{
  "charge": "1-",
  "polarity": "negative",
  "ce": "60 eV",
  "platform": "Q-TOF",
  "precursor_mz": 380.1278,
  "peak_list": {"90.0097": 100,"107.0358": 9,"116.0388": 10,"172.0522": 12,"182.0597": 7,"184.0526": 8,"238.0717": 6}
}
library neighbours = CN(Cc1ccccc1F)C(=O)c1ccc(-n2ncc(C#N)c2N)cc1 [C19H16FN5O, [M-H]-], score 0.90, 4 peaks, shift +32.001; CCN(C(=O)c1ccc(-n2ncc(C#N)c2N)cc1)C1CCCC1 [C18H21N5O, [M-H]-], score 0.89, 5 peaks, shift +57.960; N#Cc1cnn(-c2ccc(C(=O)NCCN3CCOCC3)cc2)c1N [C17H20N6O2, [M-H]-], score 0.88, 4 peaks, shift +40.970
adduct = [M+Cl]-
neutral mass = 345.1590
formula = C20H19N5O
precursor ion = C20H19ClN5O-
smiles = Nc1c(C#N)cnn1-c1ccc(C(=O)NCCc2cccc(C)c2)cc1
